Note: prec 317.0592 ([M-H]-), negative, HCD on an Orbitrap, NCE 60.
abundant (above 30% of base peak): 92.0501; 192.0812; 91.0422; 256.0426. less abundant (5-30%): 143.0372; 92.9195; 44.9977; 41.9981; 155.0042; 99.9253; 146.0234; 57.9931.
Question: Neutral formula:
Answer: C15H14N2O4S
Question: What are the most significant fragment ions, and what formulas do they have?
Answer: 256.0426 C14H10NO2S-; 92.0501 C6H6N-; 91.0422 C6H5N-
Question: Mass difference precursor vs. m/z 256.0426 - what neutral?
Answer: CH3NO2
Question: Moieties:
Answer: amide; aniline nitrogen; sulfonamide; benzene ring
Question: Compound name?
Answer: Belinostat
Question: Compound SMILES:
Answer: O=C(C=Cc1cccc(S(=O)(=O)Nc2ccccc2)c1)NO
